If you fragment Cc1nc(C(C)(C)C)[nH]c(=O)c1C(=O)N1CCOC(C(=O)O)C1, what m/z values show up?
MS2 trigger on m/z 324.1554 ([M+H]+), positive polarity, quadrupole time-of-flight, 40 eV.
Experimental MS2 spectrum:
[84.082:0.14 110.025:0.16 125.108:0.23 193.098:1.00]
Collision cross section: 175.8
